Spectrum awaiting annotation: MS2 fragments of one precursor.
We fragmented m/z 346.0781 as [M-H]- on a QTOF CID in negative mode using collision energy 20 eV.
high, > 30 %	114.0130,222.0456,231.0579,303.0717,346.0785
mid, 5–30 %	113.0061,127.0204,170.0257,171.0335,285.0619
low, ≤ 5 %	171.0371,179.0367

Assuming [M-H]-, what neutral mass results? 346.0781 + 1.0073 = 347.0854 Da.
Accurate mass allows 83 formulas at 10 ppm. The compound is C15H14FN5O2S (+0.4 ppm, 11 rings plus double bonds).
Explained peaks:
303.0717 C14H12FN4OS-, loss of isocyanic acid (CHNO)
285.0619 C14H10FN4S-, loss of CH3NO2
222.0456 C8H8N5OS-, loss of C7H5FO
114.0130 C3H4N3S-, loss of C12H9FN2O2
Putative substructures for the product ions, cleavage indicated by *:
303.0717 *Cn1c(C)nnc1SCc1ncc(-c2cccc(F)c2)o1
114.0130 *Sc1nnc(C)n1*
So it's Cc1nnc(SCc2ncc(-c3cccc(F)c3)o2)n1CC(N)=O, which fits C15H14FN5O2S.
